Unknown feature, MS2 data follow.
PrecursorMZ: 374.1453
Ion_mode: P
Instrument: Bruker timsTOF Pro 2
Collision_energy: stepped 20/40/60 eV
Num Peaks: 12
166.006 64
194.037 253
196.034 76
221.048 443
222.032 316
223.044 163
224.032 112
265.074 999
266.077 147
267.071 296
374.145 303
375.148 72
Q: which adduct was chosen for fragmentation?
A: [M+H]+
Q: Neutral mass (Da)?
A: 373.1369
Q: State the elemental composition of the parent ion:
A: C17H23ClF2N3O2+
Q: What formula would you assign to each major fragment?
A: 265.074 C13H14ClN2O2+; 222.032 C11H9ClNO2+; 221.048 C11H10ClN2O+
Q: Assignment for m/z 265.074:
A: C13H14ClN2O2+
Q: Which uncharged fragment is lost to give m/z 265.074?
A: C4H9F2N
Q: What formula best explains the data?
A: C17H22ClF2N3O2
Q: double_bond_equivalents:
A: 7
Q: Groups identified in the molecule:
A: amide, lactam, tertiary amine, benzene ring, aryl chloride
Q: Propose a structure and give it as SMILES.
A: CCN(CCNC(=O)c1cc(N2CCCC2=O)ccc1Cl)CC(F)F
